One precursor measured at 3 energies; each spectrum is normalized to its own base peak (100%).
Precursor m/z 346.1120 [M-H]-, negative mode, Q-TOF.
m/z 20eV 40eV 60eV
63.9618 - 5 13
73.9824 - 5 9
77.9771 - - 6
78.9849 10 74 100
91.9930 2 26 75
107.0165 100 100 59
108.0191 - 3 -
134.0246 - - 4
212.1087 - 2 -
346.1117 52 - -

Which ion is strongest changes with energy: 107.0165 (C3H7O2S-) at the low end, 78.9849 (CH3O2S-) at the high end.
1. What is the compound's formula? C18H21NO4S
2. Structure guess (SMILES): Cc1cc(C)cc(Oc2ccc(NC(=O)C(C)S(C)(=O)=O)cc2)c1
